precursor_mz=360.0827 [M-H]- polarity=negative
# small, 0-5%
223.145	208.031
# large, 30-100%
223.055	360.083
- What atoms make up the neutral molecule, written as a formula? C17H16FN3O3S
- Can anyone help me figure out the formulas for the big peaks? 223.055 C10H11N2O2S-
- Molecular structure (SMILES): COCc1nc(OC)c2c(C)c(C(=O)Nc3ccc(F)cc3)sc2n1
- MS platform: Bruker timsTOF Pro 2
- CE: 20 eV
- Collision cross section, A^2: 188.1
